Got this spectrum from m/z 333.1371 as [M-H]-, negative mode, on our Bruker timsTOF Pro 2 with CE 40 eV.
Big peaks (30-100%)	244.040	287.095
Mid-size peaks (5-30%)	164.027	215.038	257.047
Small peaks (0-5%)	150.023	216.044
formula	C16H19FN4O3
name	ethyl 2-butyl-4-(5-fluoropyridine-3-amido)-1H-imidazole-5-carboxylate
smiles	CCCCc1nc(NC(=O)c2cncc(F)c2)c(C(=O)OCC)[nH]1
